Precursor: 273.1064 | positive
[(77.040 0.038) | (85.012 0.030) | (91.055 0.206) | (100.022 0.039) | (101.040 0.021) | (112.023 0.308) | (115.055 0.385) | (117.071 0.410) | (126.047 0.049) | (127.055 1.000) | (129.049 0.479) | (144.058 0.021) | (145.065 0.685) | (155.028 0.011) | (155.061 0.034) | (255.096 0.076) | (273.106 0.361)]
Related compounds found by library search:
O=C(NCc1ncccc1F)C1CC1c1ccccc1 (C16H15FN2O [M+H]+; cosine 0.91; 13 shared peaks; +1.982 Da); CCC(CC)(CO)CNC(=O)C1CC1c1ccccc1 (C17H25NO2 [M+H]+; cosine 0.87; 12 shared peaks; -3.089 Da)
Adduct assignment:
[M+H]+
Formula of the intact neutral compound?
C15H16N2OS
Elemental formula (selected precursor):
C15H17N2OS+
Fragment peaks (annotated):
145.065 C10H9O+; 129.049 C5H9N2S+; 127.055 C10H7+
Peaks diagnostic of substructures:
91.055 = benzyl/tropylium, 77.040 = phenyl
Best-matching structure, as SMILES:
O=C(NCCc1cscn1)C1CC1c1ccccc1
MS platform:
Bruker timsTOF Pro 2
Which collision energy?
20/40/60 eV combined
Collision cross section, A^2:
168.6
